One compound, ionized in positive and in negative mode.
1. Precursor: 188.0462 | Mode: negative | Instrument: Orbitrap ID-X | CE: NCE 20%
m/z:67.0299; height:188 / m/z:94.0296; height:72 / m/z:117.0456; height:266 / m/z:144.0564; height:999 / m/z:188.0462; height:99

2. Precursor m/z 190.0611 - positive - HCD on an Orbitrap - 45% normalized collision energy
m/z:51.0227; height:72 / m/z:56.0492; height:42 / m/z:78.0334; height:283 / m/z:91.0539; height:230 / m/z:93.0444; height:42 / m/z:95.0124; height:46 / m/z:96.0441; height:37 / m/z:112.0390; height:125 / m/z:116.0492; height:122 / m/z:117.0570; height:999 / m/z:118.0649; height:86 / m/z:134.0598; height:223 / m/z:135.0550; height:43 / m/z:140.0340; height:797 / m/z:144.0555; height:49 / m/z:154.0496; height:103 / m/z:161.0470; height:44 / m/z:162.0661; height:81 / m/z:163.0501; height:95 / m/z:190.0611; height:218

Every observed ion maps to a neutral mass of 189.0535 from 188.0462 as [M-H]-, 189.0538 from 190.0611 as [M+H]+.
{"formula": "C9H7N3O2", "fragments": "from the [M-H]- precursor, 144.0564 C8H6N3-; 94.0296 C5H4NO-; 67.0299 C3H3N2-", "smiles": "O=C(O)c1ccc(-n2cccn2)nc1"}
